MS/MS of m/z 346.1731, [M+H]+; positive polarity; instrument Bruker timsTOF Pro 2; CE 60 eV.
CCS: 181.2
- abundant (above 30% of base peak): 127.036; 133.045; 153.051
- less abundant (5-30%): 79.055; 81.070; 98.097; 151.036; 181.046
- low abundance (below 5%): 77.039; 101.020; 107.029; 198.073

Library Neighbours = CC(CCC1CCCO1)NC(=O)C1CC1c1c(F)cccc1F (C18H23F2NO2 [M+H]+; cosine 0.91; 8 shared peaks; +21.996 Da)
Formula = C19H21F2N3O
Precursor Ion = C19H22F2N3O+
Smiles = O=C(NC1CCCCC1n1cccn1)C1CC1c1c(F)cccc1F
